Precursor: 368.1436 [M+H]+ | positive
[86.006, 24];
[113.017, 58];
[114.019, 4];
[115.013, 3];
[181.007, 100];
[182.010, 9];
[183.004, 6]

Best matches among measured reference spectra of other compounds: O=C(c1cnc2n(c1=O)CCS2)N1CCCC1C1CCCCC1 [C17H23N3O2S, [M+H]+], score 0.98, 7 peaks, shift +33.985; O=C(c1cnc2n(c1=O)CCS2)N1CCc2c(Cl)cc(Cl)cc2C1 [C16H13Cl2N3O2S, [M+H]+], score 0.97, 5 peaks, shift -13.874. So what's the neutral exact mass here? 367.1354. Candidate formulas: C20H21N3O2S (+2.4 ppm), C16H21N3O7 (-4.4 ppm), C16H27ClFNO3S (-5.7 ppm); 85 CHNOPSFCl formulas within 10 ppm. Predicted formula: C20H21N3O2S. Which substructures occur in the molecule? amide; thioether; benzene ring; pyrrolidine; pyrimidine. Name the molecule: 6-{3-phenyl-octahydrocyclopenta[b]pyrrole-1-carbonyl}-2H,3H,5H-[1,3]thiazolo[3,2-a]pyrimidin-5-one. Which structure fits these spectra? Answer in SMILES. O=C(c1cnc2n(c1=O)CCS2)N1CC(c2ccccc2)C2CCCC21. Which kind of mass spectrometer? Bruker timsTOF Pro 2. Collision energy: 60 eV. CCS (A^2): 187.8.
